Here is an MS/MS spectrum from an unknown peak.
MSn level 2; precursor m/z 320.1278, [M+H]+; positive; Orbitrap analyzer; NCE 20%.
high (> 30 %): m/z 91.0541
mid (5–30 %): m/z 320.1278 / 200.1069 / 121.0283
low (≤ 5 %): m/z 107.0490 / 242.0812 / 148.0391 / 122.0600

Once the [M+H]+ adduct is accounted for, M = 320.1278 - 1.0073 = 319.1205 Da.
My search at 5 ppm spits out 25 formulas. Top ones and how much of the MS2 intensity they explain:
C10H15F2N7O3 +0.2 ppm, 100%
C20H17NO3 -1.0 ppm, 100%
C11H19FN5O3P -1.3 ppm, 100%
C17H18FNO4 -4.6 ppm, 100%
Rather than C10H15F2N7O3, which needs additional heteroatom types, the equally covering C20H17NO3 is selected (-1.0 ppm, RDBE 13).
Product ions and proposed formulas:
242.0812 C14H12NO3+, loss of benzene (C6H6)
200.1069 C13H14NO+, loss of C7H4O2
121.0283 C7H5O2+, loss of C13H13NO
107.0490 C7H7O+, loss of C13H11NO2
91.0541 C7H7+, loss of C13H11NO3; benzyl/tropylium
Output: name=2-(benzyloxy)-N-(4-hydroxyphenyl)benzamide; formula=C20H17NO3; smiles=O=C(Nc1ccc(O)cc1)c1ccccc1OCc1ccccc1
Some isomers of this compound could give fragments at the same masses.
